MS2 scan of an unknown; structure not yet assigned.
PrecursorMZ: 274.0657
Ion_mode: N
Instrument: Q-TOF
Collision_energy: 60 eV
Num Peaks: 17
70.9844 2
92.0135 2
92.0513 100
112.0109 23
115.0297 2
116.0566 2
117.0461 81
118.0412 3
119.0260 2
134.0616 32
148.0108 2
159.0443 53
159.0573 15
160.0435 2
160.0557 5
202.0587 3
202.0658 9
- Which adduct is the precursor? [M-H]-
- What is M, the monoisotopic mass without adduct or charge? 275.0728
- Proposed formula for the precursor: C13H12N3O2S-
- What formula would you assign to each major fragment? 159.0573 C9H7N2O-; 134.0616 C8H8NO-; 117.0461 C7H5N2-; 112.0109 C4H4N2S-; 92.0513 C6H6N-
- What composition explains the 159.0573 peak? C9H7N2O-
- What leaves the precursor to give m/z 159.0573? C4H5NOS
- What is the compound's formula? C13H13N3O2S
- Unsaturation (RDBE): 9
- Substructures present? amide, benzene ring, thiazole
- Deduced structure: C(C)(=O)Nc1ccc(C(=O)Nc2ncc(C)s2)cc1
